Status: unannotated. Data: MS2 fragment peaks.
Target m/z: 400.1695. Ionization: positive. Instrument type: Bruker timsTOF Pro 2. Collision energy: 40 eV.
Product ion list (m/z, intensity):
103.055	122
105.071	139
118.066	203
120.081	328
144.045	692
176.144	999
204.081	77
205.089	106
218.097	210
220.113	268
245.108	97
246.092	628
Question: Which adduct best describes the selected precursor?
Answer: [M+H]+
Question: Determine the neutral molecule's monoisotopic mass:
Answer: 399.1617
Question: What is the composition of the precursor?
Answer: C21H26N3O3S+
Question: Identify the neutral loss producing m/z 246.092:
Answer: C4H14N2O2S
Question: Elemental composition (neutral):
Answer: C21H25N3O3S
Question: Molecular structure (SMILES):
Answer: CCN(CC)S(=O)(=O)c1ccc(C(C)NC(=O)c2cc3ccccc3[nH]2)cc1
